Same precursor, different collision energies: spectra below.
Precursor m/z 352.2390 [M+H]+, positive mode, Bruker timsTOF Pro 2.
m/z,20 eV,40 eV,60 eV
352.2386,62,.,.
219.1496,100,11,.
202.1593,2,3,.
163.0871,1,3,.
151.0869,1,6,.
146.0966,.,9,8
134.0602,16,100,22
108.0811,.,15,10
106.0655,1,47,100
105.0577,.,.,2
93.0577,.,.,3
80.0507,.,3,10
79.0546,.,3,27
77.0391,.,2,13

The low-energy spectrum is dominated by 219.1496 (C13H19N2O+), the high-energy spectrum by 106.0655 (C7H8N+).
fragments	219.1496 C13H19N2O+; 134.0602 C8H8NO+; 108.0811 C7H10N+; 106.0655 C7H8N+; 79.0546 C6H7+; 77.0391 C6H5+
formula	C22H29N3O
smiles	C1CC1c1[nH]ccc1C(=O)NCC(C(C)C)N1CCc2ccccc2C1
